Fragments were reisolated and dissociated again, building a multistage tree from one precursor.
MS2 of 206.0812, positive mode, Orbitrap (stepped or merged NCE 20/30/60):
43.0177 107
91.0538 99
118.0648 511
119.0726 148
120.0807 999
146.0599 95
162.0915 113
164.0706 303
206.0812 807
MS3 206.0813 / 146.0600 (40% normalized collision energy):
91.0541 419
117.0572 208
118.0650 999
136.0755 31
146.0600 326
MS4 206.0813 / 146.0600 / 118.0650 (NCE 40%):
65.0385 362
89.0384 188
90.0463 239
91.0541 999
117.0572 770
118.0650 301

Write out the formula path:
C11H12NO3+, minus C2H4O2 gives C9H8NO+, minus CO gives C8H8N+
Q: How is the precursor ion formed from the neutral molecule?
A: [M+H]+
Q: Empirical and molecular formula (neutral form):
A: C11H11NO3
Q: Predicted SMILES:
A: CC(=O)N1CCc2cc(C(=O)O)ccc21
Q: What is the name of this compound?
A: 1-acetylindoline-5-carboxylic acid
